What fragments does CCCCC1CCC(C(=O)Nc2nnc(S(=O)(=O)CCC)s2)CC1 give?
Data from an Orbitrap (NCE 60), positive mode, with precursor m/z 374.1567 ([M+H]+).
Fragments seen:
[55.0540,0.86] "C4H7+"
[83.0852,1.00] "C6H11+"
[147.9629,0.55] "C2H2N3OS2+"
